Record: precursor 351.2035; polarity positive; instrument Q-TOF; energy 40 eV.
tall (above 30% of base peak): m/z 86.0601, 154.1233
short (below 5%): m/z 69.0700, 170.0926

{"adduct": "[M+H]+", "candidate_formulas": "C18H22N8 (-1.5 ppm), C17H26N4O4 (+2.3 ppm), C15H28F2N4OS (+3.0 ppm), C18H27FN4S (+6.2 ppm); 33 CHNOPSFCl formulas within 10 ppm", "formula": "C17H26N4O4", "smiles": "Cc1noc(COC2CN(C(=O)C3COCCN3C3CCCC3)C2)n1"}
